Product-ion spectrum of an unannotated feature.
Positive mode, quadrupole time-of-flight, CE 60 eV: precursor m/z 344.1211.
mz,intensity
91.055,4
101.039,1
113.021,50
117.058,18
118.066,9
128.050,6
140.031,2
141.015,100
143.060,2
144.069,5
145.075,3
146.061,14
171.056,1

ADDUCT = [M+H]+
PRECURSOR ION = C18H16F2N3O2+
FRAGMENTS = 141.015 C7H3F2O+; 118.066 C8H8N+; 113.021 C6H3F2+
FORMULA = C18H15F2N3O2
GROUPS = amide; benzene ring; indole; aryl fluoride
SMILES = CNC(=O)Cn1ccc2ccc(NC(=O)c3cccc(F)c3F)cc21
